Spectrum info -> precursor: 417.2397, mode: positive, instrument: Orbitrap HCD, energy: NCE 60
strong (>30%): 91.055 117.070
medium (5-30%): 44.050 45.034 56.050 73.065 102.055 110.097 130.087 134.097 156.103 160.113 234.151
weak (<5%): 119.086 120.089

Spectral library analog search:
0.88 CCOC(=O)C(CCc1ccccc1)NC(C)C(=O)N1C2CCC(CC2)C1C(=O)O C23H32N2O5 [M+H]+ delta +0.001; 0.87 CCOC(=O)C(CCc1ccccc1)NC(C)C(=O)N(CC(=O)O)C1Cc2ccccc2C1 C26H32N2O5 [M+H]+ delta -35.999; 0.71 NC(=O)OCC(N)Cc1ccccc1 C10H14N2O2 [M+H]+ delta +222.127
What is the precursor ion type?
[M+H]+
Which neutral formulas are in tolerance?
C20H33FN2O6 (+0.4 ppm), C14H34F2N8S2 (+2.0 ppm), C23H32N2O5 (+3.1 ppm); 45 CHNOPSFCl formulas within 5 ppm
Determine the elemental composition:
C23H32N2O5
Fragment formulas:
160.113 C11H14N+, 134.097 C9H12N+, 130.087 C6H12NO2+, 117.070 C9H9+, 102.055 C4H8NO2+, 91.055 C7H7+, 56.050 C3H6N+, 44.050 C2H6N+
What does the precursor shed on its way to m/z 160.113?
C12H19NO5
Any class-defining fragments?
91.055 = benzyl/tropylium
Structural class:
Amino acids, peptides, and analogues
Structure, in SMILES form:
CCOC(=O)C(CCc1ccccc1)NC(C)C(=O)N1C(C(=O)O)CC2CCCC21
Assigned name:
Ramipril (Altace)
